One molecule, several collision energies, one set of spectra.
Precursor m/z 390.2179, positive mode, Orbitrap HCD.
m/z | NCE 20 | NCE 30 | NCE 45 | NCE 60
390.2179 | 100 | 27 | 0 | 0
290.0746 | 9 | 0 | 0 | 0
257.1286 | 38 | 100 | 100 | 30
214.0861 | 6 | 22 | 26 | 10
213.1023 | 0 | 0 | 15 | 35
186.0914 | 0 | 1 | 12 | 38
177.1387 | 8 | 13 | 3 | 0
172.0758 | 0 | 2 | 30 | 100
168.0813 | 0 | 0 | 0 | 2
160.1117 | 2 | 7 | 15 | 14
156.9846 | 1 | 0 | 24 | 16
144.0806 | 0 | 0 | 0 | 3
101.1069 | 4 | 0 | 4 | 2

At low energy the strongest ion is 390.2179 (C24H28N3O2+), but at high energy 172.0758 (C11H10NO+) outgrows it.
Question: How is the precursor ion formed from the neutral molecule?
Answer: [M+H]+
Question: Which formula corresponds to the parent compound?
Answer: C24H27N3O2
Question: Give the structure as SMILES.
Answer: c1(CCC(=O)NCCN2CCc3ccccc3C2)cc2ccc(C)cc2[nH]c1=O
Question: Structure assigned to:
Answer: 3-(2-HYDROXY-7-METHYLQUINOLIN-3-YL)-N-[2-(1,2,3,4-TETRAHYDROISOQUINOLIN-2-YL)ETHYL]PROPANAMIDE
